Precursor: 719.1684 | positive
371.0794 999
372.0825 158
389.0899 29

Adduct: [2M+Na]+
Formula: C15H16N4O4S
Instrument: Bruker timsTOF Pro 2
Collision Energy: 20 eV
Ccs: 252.1
